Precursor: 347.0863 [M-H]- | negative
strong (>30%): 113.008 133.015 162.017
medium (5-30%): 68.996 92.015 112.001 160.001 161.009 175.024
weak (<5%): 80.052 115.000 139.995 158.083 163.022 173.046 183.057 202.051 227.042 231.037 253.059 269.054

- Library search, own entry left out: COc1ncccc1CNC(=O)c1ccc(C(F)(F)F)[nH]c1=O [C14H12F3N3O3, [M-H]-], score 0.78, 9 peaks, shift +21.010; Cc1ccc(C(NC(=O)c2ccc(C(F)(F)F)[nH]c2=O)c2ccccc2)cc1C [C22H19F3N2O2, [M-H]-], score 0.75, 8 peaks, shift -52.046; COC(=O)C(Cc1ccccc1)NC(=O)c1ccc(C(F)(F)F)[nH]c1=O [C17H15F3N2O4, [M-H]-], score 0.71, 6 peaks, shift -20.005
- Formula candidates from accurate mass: C14H15F3N2O5 (+0.8 ppm), C12H17F5N2O2S (+1.4 ppm), C8H19F2N6O3PS (-2.7 ppm), C17H14F2N2O4 (+4.1 ppm); 111 CHNOPSFCl formulas within 10 ppm
- Neutral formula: C14H15F3N2O5
- Which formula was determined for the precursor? C14H14F3N2O5-
- Groups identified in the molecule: carboxylic acid, amide, methoxy, pyridine, pyrrolidine, trifluoromethyl
- Write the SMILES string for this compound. C1CN(C(=O)c2ccc(C(F)(F)F)[nH]c2=O)C(COC)(C(=O)O)C1
- Which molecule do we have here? 2-(methoxymethyl)-1-[2-oxo-6-(trifluoromethyl)-1,2-dihydropyridine-3-carbonyl]pyrrolidine-2-carboxylic acid
- MS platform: Bruker timsTOF Pro 2
- Which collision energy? 60 eV
- CCS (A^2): 170.3
